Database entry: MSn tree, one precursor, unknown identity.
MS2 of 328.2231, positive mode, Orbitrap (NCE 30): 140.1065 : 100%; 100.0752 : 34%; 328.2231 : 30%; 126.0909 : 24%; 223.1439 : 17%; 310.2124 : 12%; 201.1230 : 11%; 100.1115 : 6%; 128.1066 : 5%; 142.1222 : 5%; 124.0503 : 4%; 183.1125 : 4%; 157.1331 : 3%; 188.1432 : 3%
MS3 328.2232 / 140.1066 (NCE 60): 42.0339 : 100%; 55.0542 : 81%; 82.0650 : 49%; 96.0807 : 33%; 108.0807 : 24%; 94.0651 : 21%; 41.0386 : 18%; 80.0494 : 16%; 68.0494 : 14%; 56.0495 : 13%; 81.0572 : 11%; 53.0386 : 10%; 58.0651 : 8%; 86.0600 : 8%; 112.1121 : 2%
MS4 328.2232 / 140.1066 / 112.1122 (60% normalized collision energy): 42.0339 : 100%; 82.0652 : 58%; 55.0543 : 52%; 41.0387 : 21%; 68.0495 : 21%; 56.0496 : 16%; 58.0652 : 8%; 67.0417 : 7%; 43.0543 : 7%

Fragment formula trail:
C16H30N3O4+, minus C8H16N2O3 gives C8H14NO+, minus CO gives C7H14N+
1. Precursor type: [M+H]+
2. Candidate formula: C16H29N3O4
3. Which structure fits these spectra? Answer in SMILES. CC1CCN(C(=O)C(=O)NCC(C)(O)CN2CCOCC2)CC1
